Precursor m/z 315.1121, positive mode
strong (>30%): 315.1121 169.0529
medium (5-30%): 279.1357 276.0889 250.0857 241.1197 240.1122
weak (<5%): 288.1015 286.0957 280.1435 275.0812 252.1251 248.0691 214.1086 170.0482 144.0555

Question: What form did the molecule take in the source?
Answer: [M+H]+
Question: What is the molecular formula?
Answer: C15H15ClN6
Question: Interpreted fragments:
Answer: 279.1357 C15H15N6+; 276.0889 C12H13ClN6+; 250.0857 C11H13ClN5+; 241.1197 C12H13N6+; 240.1122 C12H12N6+
Question: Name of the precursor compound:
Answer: Pyraclonil
Question: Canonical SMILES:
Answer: C#CCN(C)c1c(C#N)cnn1-c1nn2c(c1Cl)CCCC2
Question: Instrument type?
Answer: Orbitrap ID-X
Question: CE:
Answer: NCE 20
